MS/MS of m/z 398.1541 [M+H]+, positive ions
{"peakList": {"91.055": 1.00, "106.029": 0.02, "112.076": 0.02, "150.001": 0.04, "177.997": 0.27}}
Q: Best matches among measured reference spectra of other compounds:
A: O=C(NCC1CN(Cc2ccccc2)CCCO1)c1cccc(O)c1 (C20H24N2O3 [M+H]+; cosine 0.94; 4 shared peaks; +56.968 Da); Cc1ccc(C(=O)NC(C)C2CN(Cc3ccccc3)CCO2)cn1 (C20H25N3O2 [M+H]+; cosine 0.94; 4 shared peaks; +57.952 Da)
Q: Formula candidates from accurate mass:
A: C21H23N3O3S (+2.0 ppm), C10H24Cl2F3N9 (-3.9 ppm), C18H27N3O3S2 (-6.4 ppm), C13H22F3N7O2S (-10.0 ppm); 118 CHNOPSFCl formulas within 10 ppm
Q: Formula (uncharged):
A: C21H23N3O3S
Q: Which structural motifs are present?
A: amide; tertiary amine; benzene ring; furan; thiazole
Q: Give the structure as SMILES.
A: O=C(NCC1CN(Cc2ccccc2)CCCO1)c1csc(-c2ccoc2)n1
Q: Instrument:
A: Bruker timsTOF Pro 2
Q: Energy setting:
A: 60 eV
Q: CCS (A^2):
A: 196.5
